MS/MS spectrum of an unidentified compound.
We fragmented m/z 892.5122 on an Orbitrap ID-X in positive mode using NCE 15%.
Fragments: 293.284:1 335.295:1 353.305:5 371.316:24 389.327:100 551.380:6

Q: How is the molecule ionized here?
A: [M+NH4]+
Q: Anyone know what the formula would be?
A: C40H74O20
Q: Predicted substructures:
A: carboxylic acid; alcohol; glycoside; long alkyl chain
Q: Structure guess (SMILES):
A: CC(CCCCCC(CCCCCCCCCCCC(CC(=O)O)OC1OC(CO)C(O)C(O)C1O)OC1OC(CO)C(O)C(O)C1O)OC1OC(CO)C(O)C(O)C1O
